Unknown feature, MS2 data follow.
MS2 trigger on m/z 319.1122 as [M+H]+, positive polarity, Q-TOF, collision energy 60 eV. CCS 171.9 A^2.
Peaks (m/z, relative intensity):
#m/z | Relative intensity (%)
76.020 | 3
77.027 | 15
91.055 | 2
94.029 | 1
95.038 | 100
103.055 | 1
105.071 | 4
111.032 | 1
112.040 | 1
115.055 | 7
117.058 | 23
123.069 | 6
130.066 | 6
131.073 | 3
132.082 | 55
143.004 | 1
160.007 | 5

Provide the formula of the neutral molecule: C16H18N2O3S
Structure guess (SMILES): CCOc1ccc(S(=O)(=O)N2CCCc3ccccc32)cn1
Title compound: 1-[(6-ethoxypyridin-3-yl)sulfonyl]-1,2,3,4-tetrahydroquinoline
